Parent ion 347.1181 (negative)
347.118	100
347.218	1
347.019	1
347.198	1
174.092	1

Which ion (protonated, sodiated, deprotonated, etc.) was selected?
[M-H]-
Neutral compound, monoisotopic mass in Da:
348.1256
Formula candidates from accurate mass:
C16H20N4O3S (-0.7 ppm), C13H24ClF3N2OS (+1.1 ppm), C14H14F2N8O (-1.4 ppm); 43 CHNOPSFCl formulas within 5 ppm
Empirical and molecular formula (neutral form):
C16H20N4O3S
MS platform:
Orbitrap ID-X
Which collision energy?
20% (normalized)
